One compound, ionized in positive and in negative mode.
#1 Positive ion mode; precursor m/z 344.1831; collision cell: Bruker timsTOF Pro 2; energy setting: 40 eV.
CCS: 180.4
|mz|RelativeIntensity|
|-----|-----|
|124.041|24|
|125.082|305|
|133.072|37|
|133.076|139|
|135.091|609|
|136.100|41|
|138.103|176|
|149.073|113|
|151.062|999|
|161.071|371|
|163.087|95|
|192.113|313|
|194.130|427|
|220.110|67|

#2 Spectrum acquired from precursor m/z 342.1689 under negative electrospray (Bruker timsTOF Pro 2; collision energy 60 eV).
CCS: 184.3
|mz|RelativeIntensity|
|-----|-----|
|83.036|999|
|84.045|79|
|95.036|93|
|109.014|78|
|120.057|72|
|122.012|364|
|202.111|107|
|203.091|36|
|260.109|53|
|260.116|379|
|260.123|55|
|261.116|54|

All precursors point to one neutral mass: 343.1758 from 344.1831 as [M+H]+; 343.1762 from 342.1689 as [M-H]-.
{"formula": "C16H21N7O2", "fragments": "from the [M-H]- precursor, 202.111 C10H12N5-; 109.014 C3HN4O-; 95.036 C3H3N4-; 84.045 C4H6NO-; 83.036 C2H3N4-", "smiles": "Cc1c(C2C(C(=O)Nc3nncn3C3CC3)CC(=O)N2C)cnn1C"}
